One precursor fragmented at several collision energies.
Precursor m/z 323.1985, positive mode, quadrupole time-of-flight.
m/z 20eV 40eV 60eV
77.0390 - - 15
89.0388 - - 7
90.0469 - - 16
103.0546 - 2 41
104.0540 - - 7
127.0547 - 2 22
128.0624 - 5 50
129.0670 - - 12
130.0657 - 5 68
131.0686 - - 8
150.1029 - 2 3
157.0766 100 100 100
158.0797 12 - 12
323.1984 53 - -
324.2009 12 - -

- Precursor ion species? [M+H]+
- Chemical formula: C18H22N6
- Best-matching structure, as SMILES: CCc1nc2n(n1)CC(NCc1ccc(-n3cccn3)cc1)CC2
